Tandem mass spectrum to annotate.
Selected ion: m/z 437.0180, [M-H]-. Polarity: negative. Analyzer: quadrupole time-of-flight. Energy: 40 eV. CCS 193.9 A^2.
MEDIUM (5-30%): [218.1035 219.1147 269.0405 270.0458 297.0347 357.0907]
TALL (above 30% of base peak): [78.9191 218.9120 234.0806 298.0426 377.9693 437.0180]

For [M-H]- the neutral molecule weighs 437.0180 + 1.0073 = 438.0253.
Allowing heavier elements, C18H19BrN2O4S fits at +0.9 ppm (RDBE 10).
Breaking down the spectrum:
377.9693 C15H11BrN2O3S-, loss of C3H7O
357.0907 C18H17N2O4S-, loss of hydrogen bromide (BrH)
297.0347 C15H9N2O3S-, loss of C3H9BrO
219.1147 C12H15N2O2-, loss of C6H3BrO2S
218.9120 C6H4BrO2S-, loss of C12H14N2O2
78.9191 Br-, loss of C18H18N2O4S; bromide
Top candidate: 2-bromo-N-[1-(2-methoxyethyl)-2-oxo-1,2,3,4-tetrahydroquinolin-6-yl]benzene-1-sulfonamide, C18H19BrN2O4S, SMILES COCCN1C(=O)CCc2cc(NS(=O)(=O)c3ccccc3Br)ccc21
